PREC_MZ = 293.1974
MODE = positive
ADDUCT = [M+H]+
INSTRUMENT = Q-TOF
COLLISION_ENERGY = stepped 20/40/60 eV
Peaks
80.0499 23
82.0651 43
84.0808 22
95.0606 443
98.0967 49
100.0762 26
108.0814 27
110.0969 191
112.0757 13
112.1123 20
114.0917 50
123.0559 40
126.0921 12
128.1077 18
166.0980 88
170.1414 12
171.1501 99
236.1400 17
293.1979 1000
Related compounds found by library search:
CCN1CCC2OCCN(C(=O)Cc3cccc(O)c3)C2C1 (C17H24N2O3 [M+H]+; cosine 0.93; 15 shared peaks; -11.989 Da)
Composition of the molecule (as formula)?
C15H24N4O2
Label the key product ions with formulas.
171.1501 C9H19N2O+, 110.0969 C7H12N+, 95.0606 C5H7N2+
Ring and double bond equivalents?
6
SMILES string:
CCN1CCC2C(C1)OCCN2C(=O)Cc1cnn(C)c1
